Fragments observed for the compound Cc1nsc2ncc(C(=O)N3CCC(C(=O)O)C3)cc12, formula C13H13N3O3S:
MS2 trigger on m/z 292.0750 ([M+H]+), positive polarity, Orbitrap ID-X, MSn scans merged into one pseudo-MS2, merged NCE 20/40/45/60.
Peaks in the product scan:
strong (>30%): 177.0117 [C8H5N2OS+] 179.0273 [C8H7N2OS+] 292.0753 [C13H14N3O3S+]
medium (5-30%): 64.0181 [C4H2N+] 80.0494 [C5H6N+] 82.9949 107.9901 110.0058 124.0214 149.0167 [C7H5N2S+] 151.0323 [C7H7N2S+] 167.0273
weak (<5%): 80.9792 97.0106 122.0058 128.0163
